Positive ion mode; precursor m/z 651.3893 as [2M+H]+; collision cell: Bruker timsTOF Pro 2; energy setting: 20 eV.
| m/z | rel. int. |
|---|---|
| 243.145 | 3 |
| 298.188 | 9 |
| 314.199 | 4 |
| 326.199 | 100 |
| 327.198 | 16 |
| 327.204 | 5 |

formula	C18H23N5O
smiles	COc1ccc2[nH]cc(C3CCN(Cc4cnnn4C)CC3)c2c1
